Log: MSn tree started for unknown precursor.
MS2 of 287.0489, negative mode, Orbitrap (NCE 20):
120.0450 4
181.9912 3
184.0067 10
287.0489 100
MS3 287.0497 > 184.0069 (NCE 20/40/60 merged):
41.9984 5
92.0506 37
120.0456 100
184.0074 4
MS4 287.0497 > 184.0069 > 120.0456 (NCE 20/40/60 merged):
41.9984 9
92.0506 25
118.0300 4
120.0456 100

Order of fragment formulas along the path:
C14H11N2O3S- -(C7H5N)-> C7H6NO3S- -(O2S)-> C7H6NO-
What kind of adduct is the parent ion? [M-H]-. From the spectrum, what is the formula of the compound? C14H12N2O3S. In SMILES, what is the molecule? N1C(=O)N(Cc2ccccc2)S(=O)(=O)c2ccccc21.
